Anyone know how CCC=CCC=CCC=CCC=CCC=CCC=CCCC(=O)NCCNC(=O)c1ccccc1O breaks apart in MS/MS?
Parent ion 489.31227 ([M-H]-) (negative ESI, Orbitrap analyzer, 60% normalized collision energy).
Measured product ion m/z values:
large [over 30%]: m/z 179.08202 [C9H11N2O2-] / 162.05554 [C9H8NO2-] / 93.03413 [C6H5O-]
medium [5 to 30%]: m/z 136.03996 [C7H6NO2-] / 161.07161 [C9H9N2O-] / 118.02943 [C7H4NO-] / 58.02934 [C2H4NO-]
